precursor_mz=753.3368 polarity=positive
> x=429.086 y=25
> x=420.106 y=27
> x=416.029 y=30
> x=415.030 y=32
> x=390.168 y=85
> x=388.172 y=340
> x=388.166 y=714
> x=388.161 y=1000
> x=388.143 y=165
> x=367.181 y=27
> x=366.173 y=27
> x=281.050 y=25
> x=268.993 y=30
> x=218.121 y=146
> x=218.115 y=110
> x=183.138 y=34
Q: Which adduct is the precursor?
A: [2M+Na]+
Q: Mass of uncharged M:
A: 365.1739
Q: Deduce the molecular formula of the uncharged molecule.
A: C21H23N3O3
Q: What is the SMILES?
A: Cc1ccccc1CN(C)C(=O)CCC(=O)N1CC(=O)Nc2ccccc21
Q: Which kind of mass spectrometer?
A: Bruker timsTOF Pro 2
Q: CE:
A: 40 eV
Q: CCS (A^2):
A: 268.0
